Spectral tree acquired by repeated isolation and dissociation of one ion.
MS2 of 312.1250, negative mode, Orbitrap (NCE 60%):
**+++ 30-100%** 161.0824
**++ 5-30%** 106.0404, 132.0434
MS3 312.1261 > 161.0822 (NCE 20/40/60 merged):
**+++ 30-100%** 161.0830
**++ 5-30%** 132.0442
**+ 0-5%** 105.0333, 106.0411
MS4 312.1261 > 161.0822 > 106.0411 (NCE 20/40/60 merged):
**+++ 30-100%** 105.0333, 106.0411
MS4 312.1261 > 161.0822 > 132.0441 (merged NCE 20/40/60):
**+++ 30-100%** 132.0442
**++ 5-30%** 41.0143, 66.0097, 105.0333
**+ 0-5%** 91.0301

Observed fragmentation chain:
C16H15FN5O- -(C8H6FNO)-> C8H9N4- -(C3H5N)-> C5H4N3-
C16H15FN5O- -(C8H6FNO)-> C8H9N4- -(C2H5)-> C6H4N4-
Precursor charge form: [M-H]-. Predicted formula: C16H16FN5O. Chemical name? 3-{2-ETHYL-[1,2,4]TRIAZOLO[1,5-A]PYRIDIN-8-YL}-1-[(4-FLUOROPHENYL)METHYL]UREA. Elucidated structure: CCc1nc2c(NC(=O)NCc3ccc(F)cc3)cccn2n1.
